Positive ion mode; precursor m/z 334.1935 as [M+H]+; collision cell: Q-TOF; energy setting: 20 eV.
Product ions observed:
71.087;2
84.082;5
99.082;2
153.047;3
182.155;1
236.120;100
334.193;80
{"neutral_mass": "333.1853", "formula": "C18H24FN3O2", "fragments": "236.120 C12H15FN3O+, 84.082 C5H10N+", "smiles": "CCC(CC)C(=O)N1CCC(Nc2nc3cc(F)ccc3o2)CC1"}
